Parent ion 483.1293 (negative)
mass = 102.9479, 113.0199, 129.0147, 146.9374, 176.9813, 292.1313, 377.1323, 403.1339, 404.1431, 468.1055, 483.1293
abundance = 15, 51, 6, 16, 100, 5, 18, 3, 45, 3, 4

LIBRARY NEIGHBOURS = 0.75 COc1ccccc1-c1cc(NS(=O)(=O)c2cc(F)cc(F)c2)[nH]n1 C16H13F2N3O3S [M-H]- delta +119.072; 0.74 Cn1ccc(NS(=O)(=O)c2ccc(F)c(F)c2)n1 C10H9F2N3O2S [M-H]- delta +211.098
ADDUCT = [M-H]-
NEUTRAL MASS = 484.1381
FORMULA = C24H22F2N4O3S
CLASS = Organoheterocyclic compounds > Benzimidazoles > Phenylbenzimidazoles
NAME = 4-[5-(3,5-DIFLUOROBENZENESULFONAMIDO)-1-METHYL-1H-1,3-BENZODIAZOL-2-YL]-N-(PROPAN-2-YL)BENZAMIDE
SMILES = CC(C)NC(=O)c1ccc(-c2nc3cc(NS(=O)(=O)c4cc(F)cc(F)c4)ccc3n2C)cc1
INSTRUMENT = Orbitrap ID-X
COLLISION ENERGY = 60% (normalized)
